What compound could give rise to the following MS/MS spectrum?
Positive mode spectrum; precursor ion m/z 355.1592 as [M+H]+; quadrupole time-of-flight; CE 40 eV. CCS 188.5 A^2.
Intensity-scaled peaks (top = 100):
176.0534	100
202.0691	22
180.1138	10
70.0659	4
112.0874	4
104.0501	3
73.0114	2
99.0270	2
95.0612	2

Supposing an [M+H]+ ion, M works out to 355.1592 - 1.0073 = 354.1519 Da.
Candidates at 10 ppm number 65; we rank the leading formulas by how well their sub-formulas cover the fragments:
C19H22N4OS +1.4 ppm, 100%
C16H23FN4O2S -1.8 ppm, 100%
C12H19FN10S +5.7 ppm, 100%
Both C19H22N4OS and C12H19FN10S account for the product ions equally. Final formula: C19H22N4OS (+1.4 ppm, RDBE 11).
Given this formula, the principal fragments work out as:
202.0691 C12H12NS+, loss of C7H11N3O
180.1138 C9H14N3O+, loss of C10H9NS
176.0534 C10H10NS+, loss of C9H13N3O
112.0874 C5H10N3+, loss of C14H13NOS
70.0659 C4H8N+, loss of C15H15N3OS
Structural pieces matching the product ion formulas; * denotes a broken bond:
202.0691 *C(C)c1sc(-c2ccccc2)nc1C
180.1138 *C(C)N(C)Cc1noc(C2CC2)n1
176.0534 *c1sc(-c2ccccc2)nc1C
70.0659 *CN(C)C(*)C
So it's Cc1nc(-c2ccccc2)sc1C(C)N(C)Cc1noc(C2CC2)n1, which fits C19H22N4OS.
